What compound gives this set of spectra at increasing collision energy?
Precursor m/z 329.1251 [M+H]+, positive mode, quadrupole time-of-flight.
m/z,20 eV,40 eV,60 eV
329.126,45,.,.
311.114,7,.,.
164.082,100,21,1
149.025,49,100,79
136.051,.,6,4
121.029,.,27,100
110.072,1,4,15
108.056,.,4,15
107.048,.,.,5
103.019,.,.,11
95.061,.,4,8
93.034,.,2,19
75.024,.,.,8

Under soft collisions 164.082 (C8H10N3O+) leads; under hard collisions 121.029 (C7H5O2+) leads.
Top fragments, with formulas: 164.082 C8H10N3O+; 149.025 C8H5O3+; 121.029 C7H5O2+; 110.072 C5H8N3+; 108.056 C5H6N3+; 103.019 C7H3O+; 93.034 C6H5O+. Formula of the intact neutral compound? C16H16N4O4. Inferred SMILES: Cn1cc(N2CCC(NC(=O)c3ccc(C(=O)O)cc3)C2=O)cn1.
